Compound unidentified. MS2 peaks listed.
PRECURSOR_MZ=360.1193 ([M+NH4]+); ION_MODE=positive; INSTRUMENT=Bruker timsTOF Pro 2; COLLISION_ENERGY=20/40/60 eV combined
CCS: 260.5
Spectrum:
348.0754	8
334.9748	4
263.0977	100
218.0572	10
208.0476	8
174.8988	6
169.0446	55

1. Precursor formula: C15H20F2N3O3S+
2. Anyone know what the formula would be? C15H16F2N2O3S
3. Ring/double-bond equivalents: 8
4. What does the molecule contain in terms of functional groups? sulfone, benzene ring
5. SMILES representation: CC(F)(F)c1ccc(-c2nc(C3(S(C)(=O)=O)CCC3)no2)cc1
